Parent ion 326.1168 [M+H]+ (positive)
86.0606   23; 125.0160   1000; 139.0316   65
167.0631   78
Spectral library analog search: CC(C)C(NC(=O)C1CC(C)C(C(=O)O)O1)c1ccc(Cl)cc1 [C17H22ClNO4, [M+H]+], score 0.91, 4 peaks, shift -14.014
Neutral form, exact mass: 325.1081
Give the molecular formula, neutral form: C16H20ClNO4
What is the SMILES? CC(C)(Cc1cccc(Cl)c1)C(=O)N1CCOC(C(=O)O)C1
Which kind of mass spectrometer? Bruker timsTOF Pro 2
CE: 40 eV
Collision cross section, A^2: 163.3
